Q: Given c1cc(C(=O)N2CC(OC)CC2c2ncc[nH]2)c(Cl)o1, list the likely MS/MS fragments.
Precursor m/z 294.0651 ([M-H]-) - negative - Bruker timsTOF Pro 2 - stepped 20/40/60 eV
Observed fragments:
105.046:59 107.062:5 117.046:24 128.050:4 132.058:9 141.045:7 146.061:5 156.056:3 160.052:100 182.073:58 199.051:4 208.052:19 226.063:19 258.089:9 262.039:76 294.065:4
CCS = 164.3
